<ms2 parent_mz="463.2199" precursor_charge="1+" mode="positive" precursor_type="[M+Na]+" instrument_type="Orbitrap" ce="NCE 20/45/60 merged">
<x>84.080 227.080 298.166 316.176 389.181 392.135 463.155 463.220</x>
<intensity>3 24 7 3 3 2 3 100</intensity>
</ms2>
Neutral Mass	440.2311
Precursor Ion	C25H32N2NaO5+
Fragments	227.080 C11H12N2NaO2+
Formula	C25H32N2O5
Rdbe	11
Groups	amide, lactam, methoxy, benzene ring
Smiles	COc1cccc(OCC(=O)Nc2ccc3c(c2)N(CCC(C)C)C(=O)C(C)(C)CO3)c1
